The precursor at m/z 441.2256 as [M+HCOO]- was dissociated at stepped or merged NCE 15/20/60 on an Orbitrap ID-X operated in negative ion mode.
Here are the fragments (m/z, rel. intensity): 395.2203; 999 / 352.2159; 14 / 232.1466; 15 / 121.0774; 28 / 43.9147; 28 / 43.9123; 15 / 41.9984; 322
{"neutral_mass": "396.2274", "neutral_losses": "CH2O2 (formic acid from the adduct) to 395.2203", "formula": "C21H28N6O2", "rdbe": "11", "groups": "amide, pyridine, piperidine, pyrazole", "smiles": "n1[nH]c(C2CCCN(C(=O)c3ccc(N4CCCCCC4)nc3)C2)cc1C(N)=O", "name": "3-{1-[6-(azepan-1-yl)pyridine-3-carbonyl]piperidin-3-yl}-1H-pyrazole-5-carboxamide"}
